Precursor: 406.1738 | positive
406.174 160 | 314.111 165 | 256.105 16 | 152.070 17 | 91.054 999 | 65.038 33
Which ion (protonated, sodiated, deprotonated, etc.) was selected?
[M+H]+
What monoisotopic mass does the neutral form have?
405.1664
Elemental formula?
C21H22F3N3O2
Assign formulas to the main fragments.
314.111 C14H15F3N3O2+, 91.054 C7H7+, 65.038 C5H5+
Propose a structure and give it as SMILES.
O=C(COCc1ccccc1)N1CCC2CN(c3ccc(C(F)(F)F)cn3)CC21
Instrument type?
Orbitrap ID-X
CE:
NCE 20/30/60 merged
